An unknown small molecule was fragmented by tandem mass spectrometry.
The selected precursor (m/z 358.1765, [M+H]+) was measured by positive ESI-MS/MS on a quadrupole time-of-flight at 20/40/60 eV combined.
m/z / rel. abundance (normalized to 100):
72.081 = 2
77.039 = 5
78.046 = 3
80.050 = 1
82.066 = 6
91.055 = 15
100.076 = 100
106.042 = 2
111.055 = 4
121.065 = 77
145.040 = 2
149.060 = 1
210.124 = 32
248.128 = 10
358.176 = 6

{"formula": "C19H23N3O4", "smiles": "COc1cccc(CC(=O)N2CCOC(C)C2c2nc(C3CC3)no2)c1", "name": "1-[(2R,3S)-3-(3-cyclopropyl-1,2,4-oxadiazol-5-yl)-2-methylmorpholin-4-yl]-2-(3-methoxyphenyl)ethan-1-one"}
